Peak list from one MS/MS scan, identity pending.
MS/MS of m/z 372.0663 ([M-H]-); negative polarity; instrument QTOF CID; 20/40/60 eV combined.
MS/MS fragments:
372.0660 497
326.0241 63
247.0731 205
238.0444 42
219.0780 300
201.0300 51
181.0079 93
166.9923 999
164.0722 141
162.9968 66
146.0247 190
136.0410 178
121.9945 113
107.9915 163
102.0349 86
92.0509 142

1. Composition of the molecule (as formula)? C17H15N3O5S
2. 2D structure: CCOC(=O)c1ccccc1NC(=O)Cn1c(-c2cccs2)noc1=O
